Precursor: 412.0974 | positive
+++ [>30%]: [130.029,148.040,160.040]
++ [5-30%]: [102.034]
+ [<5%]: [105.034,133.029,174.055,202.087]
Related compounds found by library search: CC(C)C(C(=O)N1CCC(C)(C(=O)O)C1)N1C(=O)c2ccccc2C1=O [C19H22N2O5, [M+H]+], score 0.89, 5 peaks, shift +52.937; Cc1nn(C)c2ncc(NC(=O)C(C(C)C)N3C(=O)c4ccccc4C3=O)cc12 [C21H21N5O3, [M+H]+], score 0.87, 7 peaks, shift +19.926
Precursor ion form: [M+H]+
Candidate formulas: C12H17Cl2F2N9O (0.0 ppm), C20H17N3O5S (+3.0 ppm), C14H17ClF3N5O4 (-4.8 ppm), C12H22ClF3N3O5P (-8.9 ppm), C15H26NO6PS2 (-9.2 ppm); 205 CHNOPSFCl formulas within 10 ppm
Give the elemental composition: C20H17N3O5S
Any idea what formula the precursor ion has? C20H18N3O5S+
For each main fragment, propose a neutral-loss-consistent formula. 202.087 C12H12NO2+, 160.040 C9H6NO2+, 148.040 C8H6NO2+, 133.029 C8H5O2+, 130.029 C8H4NO+, 102.034 C7H4N+
Structure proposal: O=C(OCc1cc(=O)n2ccsc2n1)C(C(C)C)N1C(=O)c2ccccc2C1=O
Which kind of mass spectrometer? Bruker timsTOF Pro 2
Collision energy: 60 eV
CCS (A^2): 191.1
